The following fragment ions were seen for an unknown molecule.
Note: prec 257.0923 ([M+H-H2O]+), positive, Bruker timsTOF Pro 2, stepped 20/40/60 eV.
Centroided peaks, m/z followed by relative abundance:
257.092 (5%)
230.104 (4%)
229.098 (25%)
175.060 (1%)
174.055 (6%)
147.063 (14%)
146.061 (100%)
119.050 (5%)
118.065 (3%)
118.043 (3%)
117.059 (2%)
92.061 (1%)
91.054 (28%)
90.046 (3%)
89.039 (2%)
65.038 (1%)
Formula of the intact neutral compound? C14H14N2O4
Report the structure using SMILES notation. O=C(CN1Cc2ccccc2C1=O)NC1(C(=O)O)CC1
